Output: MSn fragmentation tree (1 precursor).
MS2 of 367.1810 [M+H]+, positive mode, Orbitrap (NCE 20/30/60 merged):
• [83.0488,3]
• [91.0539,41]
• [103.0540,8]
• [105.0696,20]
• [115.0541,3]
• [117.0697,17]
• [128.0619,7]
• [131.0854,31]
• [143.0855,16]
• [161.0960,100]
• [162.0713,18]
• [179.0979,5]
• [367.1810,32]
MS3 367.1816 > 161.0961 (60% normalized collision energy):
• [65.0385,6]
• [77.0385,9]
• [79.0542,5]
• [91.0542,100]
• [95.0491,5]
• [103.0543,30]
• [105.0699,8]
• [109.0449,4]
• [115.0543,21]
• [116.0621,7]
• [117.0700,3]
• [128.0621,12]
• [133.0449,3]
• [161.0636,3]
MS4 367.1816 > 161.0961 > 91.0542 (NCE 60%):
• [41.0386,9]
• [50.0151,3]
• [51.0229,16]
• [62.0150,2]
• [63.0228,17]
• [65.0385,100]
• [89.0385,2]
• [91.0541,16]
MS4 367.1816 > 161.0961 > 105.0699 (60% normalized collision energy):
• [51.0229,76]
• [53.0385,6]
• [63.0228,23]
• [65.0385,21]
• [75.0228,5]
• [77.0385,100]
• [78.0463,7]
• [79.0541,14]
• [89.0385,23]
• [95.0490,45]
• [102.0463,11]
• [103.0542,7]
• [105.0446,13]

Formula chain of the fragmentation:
C22H24FN2O2+ -(C11H11FN2O)-> C11H13O+ -(C4H6O)-> C7H7+
C22H24FN2O2+ -(C11H11FN2O)-> C11H13O+ -(C3H4O)-> C8H9+
{"formula": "C22H23FN2O2", "smiles": "O=C(NCCc1c[nH]c2ccc(F)cc12)C1(c2ccccc2)CCOCC1", "name": "N-[2-(5-fluoro-1H-indol-3-yl)ethyl]-4-phenyltetrahydro-2H-pyran-4-carboxamide"}
